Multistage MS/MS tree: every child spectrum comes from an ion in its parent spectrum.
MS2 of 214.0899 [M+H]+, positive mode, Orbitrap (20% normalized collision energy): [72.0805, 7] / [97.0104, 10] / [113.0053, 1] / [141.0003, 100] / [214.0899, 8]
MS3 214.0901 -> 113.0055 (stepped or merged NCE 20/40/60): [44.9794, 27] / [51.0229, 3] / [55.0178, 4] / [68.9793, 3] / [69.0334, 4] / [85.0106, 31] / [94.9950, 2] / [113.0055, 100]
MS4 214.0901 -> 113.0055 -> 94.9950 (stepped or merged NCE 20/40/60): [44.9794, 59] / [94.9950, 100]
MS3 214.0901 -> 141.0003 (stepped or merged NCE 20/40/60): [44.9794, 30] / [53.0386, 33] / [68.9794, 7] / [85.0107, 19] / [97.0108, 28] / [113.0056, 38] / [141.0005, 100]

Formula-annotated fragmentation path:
C10H16NO2S+ -(C5H11NO)-> C5H5OS+ -(H2O)-> C5H3S+
C10H16NO2S+ -(C4H11N)-> C6H5O2S+
- What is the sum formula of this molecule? C10H15NO2S
- Structure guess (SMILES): CCN(CC)Cc1ccc(C(=O)O)s1
